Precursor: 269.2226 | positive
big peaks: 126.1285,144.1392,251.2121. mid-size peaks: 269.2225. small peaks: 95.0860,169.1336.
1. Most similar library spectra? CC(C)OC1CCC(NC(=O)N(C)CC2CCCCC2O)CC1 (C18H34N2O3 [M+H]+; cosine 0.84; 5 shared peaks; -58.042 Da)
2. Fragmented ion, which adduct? [M+H]+
3. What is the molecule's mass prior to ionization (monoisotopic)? 268.2151
4. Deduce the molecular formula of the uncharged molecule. C15H28N2O2
5. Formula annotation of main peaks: 251.2121 C15H27N2O+; 144.1392 C8H18NO+; 126.1285 C8H16N+; 95.0860 C7H11+
6. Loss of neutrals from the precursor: H2O (water) to 251.2121
7. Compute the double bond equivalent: 3
8. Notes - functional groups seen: alcohol; urea
9. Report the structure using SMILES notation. CC(NC(=O)N(C)CC1CCCCC1O)C1CCC1
10. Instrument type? Bruker timsTOF Pro 2
11. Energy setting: 20 eV
12. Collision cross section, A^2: 168.1
